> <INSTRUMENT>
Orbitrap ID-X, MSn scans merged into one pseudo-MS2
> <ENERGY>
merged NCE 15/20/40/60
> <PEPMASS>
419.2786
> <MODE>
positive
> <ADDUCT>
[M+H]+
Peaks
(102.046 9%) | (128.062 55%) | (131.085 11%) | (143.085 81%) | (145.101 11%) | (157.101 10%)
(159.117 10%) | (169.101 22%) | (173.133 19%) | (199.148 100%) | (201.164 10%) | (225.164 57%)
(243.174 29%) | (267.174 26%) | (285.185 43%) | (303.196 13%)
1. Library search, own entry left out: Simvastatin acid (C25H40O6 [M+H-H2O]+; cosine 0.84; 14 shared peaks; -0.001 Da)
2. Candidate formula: C25H38O5
3. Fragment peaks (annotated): 225.164 C17H21+; 199.148 C15H19+; 143.085 C11H11+
4. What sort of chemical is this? Organoheterocyclic compounds / Lactones
5. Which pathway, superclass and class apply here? Polyketides > Cyclic polyketides > Monacolins and Monacolin derivatives
6. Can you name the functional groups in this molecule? ester; lactone; alcohol
7. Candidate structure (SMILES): CCC(C)(C)C(=O)OC1CC(C)C=C2C=CC(C)C(CCC3CC(O)CC(=O)O3)C21
8. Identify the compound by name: simvastatin
9. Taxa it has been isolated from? Neosartorya udagawae, Aspergillus udagawae
